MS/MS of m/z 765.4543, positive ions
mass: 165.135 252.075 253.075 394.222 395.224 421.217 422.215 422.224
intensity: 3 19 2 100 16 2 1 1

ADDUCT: [2M+Na]+
FORMULA: C20H29N5O2
FRAGMENTS: 394.222 C20H29N5NaO2+, 252.075 C12H11N3NaO2+
NAME: 4-[(dimethylamino)methyl]-N-[2-(3-phenyl-1,2,4-oxadiazol-5-yl)propyl]piperidine-1-carboxamide
SMILES: N(CC(C)c1nc(-c2ccccc2)no1)C(=O)N1CCC(CN(C)C)CC1
INSTRUMENT: Bruker timsTOF Pro 2
COLLISION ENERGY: 40 eV
CCS: 273.2
